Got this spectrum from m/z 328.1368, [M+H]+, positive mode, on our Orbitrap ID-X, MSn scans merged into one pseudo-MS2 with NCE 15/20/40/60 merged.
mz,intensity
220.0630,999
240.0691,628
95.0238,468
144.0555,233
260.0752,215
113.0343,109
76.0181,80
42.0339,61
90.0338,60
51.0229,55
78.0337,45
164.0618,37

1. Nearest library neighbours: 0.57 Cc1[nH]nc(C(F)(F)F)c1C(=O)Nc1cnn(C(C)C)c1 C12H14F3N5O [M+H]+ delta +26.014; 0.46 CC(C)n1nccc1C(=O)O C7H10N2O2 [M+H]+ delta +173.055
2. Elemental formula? C14H16F3N5O
3. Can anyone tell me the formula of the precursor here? C14H17F3N5O+
4. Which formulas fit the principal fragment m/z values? 240.0691 C9H8F2N5O+; 220.0630 C9H7FN5O+; 95.0238 C4H3N2O+
5. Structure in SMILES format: Cn1cc(NC(=O)c2ccnn2C2CCCC2)c(C(F)(F)F)n1
